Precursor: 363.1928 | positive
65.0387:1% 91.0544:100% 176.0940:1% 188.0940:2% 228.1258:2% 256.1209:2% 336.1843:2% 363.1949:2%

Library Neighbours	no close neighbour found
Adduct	[M+H]+
Formula	C20H22N6O
Smiles	O=C1CC(CNc2ncnc3c2ncn3C2CC2)CN1Cc1ccccc1
Instrument	Orbitrap ID-X
Collision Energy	NCE 45%
